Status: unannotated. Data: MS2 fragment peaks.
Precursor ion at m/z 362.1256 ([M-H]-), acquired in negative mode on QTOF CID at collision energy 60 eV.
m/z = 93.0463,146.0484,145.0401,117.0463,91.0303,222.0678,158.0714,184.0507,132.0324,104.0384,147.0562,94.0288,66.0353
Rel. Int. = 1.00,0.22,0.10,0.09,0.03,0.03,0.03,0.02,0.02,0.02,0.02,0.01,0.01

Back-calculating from [M-H]-, 362.1256 + 1.0073 yields a neutral mass of 363.1329 Da.
Candidates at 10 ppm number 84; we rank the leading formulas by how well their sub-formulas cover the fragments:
C19H17N5O3 -0.7 ppm, 100%
C11H21N7O5S +1.1 ppm, 100%
C14H18ClN9O +1.6 ppm, 100%
C13H18N9O2P +2.1 ppm, 100%
C16H18FN5O4 -3.9 ppm, 100%
Fragment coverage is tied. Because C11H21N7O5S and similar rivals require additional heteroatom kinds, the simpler C19H17N5O3 is chosen (-0.7 ppm; RDBE 14).
Observed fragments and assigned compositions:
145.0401 C8H5N2O-, loss of C11H11N3O2
117.0463 C7H5N2-, loss of C12H11N3O3
93.0463 C5H5N2-, loss of C14H11N3O3
91.0303 C5H3N2-, loss of C14H13N3O3
Matched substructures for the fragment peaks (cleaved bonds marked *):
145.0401 *Cc1nc2cc(N*)ccc2o1
Best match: N-[2-(methoxymethyl)-1,3-benzoxazol-5-yl]-5-methyl-1-(pyridin-2-yl)-1H-pyrazole-4-carboxamide (C19H17N5O3), SMILES COCc1nc2cc(NC(=O)c3cnn(-c4ccccn4)c3C)ccc2o1
